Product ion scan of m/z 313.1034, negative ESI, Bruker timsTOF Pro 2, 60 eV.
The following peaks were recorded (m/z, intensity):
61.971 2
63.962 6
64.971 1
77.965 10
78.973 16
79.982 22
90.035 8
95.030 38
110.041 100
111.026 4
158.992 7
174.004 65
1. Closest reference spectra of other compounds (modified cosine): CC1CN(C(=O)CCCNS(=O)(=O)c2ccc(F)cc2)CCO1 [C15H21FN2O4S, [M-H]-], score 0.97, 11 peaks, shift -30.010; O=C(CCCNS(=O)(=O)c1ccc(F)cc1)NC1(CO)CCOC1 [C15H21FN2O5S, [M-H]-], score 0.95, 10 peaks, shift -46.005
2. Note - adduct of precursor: [M-H]-
3. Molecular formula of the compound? C14H19FN2O3S
4. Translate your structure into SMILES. CCNC(=O)C1(NS(=O)(=O)c2ccc(F)cc2)CCCC1
